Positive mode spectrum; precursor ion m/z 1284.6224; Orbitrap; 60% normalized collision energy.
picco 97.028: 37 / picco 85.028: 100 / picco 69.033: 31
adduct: [M+NH4]+
formula: C59H94O29
fragments: 97.028 C5H5O2+; 85.028 C4H5O2+; 69.033 C4H5O+
class: Lipids and lipid-like molecules > Prenol lipids > Terpene glycosides
np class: Terpenoids > Triterpenoids > Oleanane triterpenoids
smiles: CC1(C)CCC2(C(=O)OC3OC(COC4OC(CO)C(O)C(O)C4OC4OC(CO)C(O)C(O)C4O)C(O)C(OC4OC(CO)C(O)C(O)C4O)C3O)CCC3(C)C(=CCC4C5(C)CCC(OC6OCC(O)C(O)C6O)C(C)(C(=O)O)C5CCC43C)C2C1
